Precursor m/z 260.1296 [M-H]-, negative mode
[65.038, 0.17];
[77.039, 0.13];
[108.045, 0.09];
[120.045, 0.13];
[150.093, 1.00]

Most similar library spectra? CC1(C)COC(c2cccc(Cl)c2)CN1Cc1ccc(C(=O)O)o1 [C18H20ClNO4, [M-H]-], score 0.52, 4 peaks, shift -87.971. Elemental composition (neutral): C15H19NO3. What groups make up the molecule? carboxylic acid, amide. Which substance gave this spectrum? (1RS,3SR,4SR)-3-[(1R,2S,3R,4R,5S)-tricyclo[3.2.1.0,2,4]octane-3-amido]bicyclo[2.1.0]pentane-1-carboxylic acid. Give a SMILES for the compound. O=C(NC1CC2(C(=O)O)CC12)C1C2C3CCC(C3)C12. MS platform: Bruker timsTOF Pro 2. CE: 60 eV. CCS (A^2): 176.1.
